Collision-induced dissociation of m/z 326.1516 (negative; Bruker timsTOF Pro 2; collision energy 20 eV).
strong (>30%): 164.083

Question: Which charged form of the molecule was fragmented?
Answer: [M-H]-
Question: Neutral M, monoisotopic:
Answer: 327.1583
Question: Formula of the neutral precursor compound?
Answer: C18H21N3O3
Question: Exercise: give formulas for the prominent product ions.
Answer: 164.083 C8H10N3O-
Question: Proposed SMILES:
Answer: CC(CNC(=O)c1cnn2c1CCCC2)(C(=O)O)c1ccccc1
Question: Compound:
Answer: 2-methyl-2-phenyl-3-({4H,5H,6H,7H-pyrazolo[1,5-a]pyridin-3-yl}formamido)propanoic acid
